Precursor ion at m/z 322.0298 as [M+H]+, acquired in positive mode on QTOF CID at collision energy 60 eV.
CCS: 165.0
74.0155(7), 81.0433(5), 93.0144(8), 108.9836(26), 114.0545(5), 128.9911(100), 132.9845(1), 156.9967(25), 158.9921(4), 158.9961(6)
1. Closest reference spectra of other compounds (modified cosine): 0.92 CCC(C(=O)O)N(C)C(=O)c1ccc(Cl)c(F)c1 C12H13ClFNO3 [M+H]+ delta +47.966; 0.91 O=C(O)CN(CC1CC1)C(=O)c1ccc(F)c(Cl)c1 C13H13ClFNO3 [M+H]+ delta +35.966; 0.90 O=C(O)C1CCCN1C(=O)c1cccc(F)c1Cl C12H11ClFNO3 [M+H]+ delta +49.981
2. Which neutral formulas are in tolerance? C12H13ClFNO4S (-3.9 ppm), C13H11N3O3S2 (-5.2 ppm), C8H12ClF3N3O3P (-9.9 ppm); 81 CHNOPSFCl formulas within 10 ppm
3. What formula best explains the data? C12H13ClFNO4S
4. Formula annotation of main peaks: 128.9911 C6H3ClF+, 114.0545 C5H8NO2+, 108.9836 C6H2Cl+, 93.0144 C6H2F+, 74.0155 C6H2+
5. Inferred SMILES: O=C(O)CN(CC1CC1)S(=O)(=O)c1cccc(Cl)c1F
